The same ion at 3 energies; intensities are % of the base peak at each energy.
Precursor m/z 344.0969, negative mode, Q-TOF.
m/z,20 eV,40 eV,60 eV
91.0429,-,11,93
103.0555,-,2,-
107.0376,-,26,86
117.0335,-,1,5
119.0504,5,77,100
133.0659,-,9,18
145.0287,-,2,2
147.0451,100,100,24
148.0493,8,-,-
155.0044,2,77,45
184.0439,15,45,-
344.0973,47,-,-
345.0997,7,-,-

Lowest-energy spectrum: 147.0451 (C9H7O2-) on top. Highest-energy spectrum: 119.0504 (C8H7O-) on top.
- State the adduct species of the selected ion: [M-H]-
- Base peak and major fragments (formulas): 184.0439 C8H10NO2S-, 155.0044 C6H5NO2S-, 147.0451 C9H7O2-, 133.0659 C9H9O-, 119.0504 C8H7O-, 91.0429 C6H5N-
- Top-ranked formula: C18H19NO4S
- Exam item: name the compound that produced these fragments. N-[4-(ethanesulfonyl)phenyl]-3,4-dihydro-2H-1-benzopyran-3-carboxamide
- Structure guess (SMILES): CCS(=O)(=O)c1ccc(NC(=O)C2COc3ccccc3C2)cc1
